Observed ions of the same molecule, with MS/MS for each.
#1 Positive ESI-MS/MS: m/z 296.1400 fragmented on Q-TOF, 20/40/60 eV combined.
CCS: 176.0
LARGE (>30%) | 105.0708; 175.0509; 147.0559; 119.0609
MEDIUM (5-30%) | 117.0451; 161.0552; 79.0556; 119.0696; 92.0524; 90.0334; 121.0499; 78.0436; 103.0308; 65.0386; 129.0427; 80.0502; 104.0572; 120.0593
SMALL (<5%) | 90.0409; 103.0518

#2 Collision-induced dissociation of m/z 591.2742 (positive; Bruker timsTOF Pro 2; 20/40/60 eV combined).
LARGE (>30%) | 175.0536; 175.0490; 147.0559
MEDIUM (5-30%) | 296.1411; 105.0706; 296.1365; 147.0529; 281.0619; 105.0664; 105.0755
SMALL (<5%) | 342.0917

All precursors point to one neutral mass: 295.1327 from 296.1400 as [M+H]+; 295.1335 from 591.2742 as [2M+H]+.
{"formula": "C17H17N3O2", "fragments": "from the [M+H]+ precursor, 175.0509 C9H7N2O2+, 147.0559 C8H7N2O+, 119.0609 C7H7N2+, 117.0451 C7H5N2+, 105.0708 C8H9+", "smiles": "c1cc(C)cc(CNC(=O)Cn2ccc(C)c(C#N)c2=O)c1"}
